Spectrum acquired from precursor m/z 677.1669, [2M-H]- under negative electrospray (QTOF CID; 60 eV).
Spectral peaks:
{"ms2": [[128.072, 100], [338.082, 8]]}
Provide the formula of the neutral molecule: C16H18ClNO5
Structure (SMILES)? CC1(C(=O)O)CCN(C(=O)Cc2cc(Cl)c3c(c2)OCCO3)C1
Molecule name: 1-[2-(8-chloro-2,3-dihydro-1,4-benzodioxin-6-yl)acetyl]-3-methylpyrrolidine-3-carboxylic acid
